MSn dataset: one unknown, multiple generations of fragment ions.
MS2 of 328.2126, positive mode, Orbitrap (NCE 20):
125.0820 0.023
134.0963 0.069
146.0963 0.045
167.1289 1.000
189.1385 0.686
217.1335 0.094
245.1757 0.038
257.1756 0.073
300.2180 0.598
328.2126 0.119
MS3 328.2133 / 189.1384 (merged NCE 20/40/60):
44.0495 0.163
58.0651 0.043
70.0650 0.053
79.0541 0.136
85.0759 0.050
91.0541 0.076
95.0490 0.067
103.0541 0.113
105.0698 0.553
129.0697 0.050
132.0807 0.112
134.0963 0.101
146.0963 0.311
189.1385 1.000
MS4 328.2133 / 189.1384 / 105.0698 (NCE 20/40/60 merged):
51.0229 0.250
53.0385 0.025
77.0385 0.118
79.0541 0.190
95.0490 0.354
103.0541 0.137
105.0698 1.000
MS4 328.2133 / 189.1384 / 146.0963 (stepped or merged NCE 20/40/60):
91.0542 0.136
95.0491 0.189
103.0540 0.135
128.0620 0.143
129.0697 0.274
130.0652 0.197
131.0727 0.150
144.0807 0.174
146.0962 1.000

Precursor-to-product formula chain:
C18H26N5O+, minus C6H9N3O gives C12H17N2+, minus C4H8N2 gives C8H9+
C18H26N5O+, minus C6H9N3O gives C12H17N2+, minus C2H5N gives C10H12N+
{"adduct": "[M+H]+", "formula": "C18H25N5O", "smiles": "c1ccccc1CC1C(=O)NCCCN1Cc1ncnn1C(C)C"}
